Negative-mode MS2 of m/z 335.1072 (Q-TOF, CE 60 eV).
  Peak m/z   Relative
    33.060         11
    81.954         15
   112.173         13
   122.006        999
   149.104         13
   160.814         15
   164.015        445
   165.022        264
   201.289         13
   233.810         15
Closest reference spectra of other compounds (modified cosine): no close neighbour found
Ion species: [M-H]-
Neutral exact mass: 336.1144
MolecularFormula: C16H20N2O4S
Precursor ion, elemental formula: C16H19N2O4S-
Q: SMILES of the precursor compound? CC(C)CN(CCC(=O)O)C(=O)c1ccc2c(c1)NC(=O)CS2
